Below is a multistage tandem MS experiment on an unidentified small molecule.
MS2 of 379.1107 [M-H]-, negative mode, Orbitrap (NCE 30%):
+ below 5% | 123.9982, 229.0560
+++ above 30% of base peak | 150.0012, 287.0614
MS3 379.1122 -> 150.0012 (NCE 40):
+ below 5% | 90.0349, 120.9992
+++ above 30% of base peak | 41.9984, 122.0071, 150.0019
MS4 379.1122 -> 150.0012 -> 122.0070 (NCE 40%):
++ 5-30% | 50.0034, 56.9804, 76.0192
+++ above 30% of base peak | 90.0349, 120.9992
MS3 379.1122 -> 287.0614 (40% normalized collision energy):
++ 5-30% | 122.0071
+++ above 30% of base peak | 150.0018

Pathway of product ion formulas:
C21H19N2O3S- -(C14H15NO2)-> C7H4NOS- -(CO)-> C6H4NS-
- What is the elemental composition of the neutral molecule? C21H20N2O3S
- Structure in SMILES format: COc1ccc(OCC(=O)Nc2ccc(SCc3cccnc3)cc2)cc1
